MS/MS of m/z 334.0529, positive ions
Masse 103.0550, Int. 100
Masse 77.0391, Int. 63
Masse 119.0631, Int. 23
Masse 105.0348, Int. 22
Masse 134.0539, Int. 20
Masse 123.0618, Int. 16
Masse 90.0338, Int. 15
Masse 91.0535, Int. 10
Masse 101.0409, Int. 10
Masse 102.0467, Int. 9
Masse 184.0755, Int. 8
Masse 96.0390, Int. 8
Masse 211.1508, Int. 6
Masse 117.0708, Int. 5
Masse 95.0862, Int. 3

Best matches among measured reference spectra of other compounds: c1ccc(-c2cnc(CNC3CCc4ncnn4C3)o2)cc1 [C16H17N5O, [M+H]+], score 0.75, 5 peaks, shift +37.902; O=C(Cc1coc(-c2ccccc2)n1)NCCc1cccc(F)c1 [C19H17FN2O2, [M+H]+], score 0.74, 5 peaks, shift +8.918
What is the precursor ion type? [M+H]+
Assigned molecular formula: C14H11F4NO2S
What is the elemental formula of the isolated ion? C14H12F4NO2S+
Any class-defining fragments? 91.0535 = benzyl/tropylium, 77.0391 = phenyl
What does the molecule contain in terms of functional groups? sulfonamide, benzene ring, aryl fluoride
Connectivity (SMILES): O=S(=O)(NCCc1ccccc1F)c1ccc(F)c(F)c1F
Instrument: Bruker timsTOF Pro 2
CE: 60 eV
CCS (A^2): 175.9
